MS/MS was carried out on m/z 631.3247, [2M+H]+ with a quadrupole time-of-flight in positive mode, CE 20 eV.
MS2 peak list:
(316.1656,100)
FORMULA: C17H21N3O3
FRAGMENTS: 316.1656 C17H22N3O3+
